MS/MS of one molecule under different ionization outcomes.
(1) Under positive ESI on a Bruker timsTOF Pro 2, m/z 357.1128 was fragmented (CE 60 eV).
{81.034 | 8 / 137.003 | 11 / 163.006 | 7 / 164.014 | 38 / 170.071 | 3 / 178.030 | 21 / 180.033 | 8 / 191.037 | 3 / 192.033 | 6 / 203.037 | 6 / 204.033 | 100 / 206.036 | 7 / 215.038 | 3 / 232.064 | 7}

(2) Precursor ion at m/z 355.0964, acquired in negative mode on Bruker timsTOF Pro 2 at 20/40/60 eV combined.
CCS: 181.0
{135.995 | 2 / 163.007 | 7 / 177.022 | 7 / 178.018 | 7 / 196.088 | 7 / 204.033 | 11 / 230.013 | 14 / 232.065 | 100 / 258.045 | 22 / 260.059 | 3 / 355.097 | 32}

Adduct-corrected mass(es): 356.1055 from 357.1128 as [M+H]+, 356.1037 from 355.0964 as [M-H]-.
formula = C18H17ClN4O2
fragments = from the [M+H]+ precursor, 232.064 C12H11ClN3+, 204.033 C10H7ClN3+, 180.033 C8H7ClN3+, 163.006 C8H4ClN2+, 81.034 C5H5O+
smiles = O=C(NCc1ccco1)C1CCCN1c1ncnc2cc(Cl)ccc12
name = 1-(7-chloroquinazolin-4-yl)-N-[(furan-2-yl)methyl]pyrrolidine-2-carboxamide
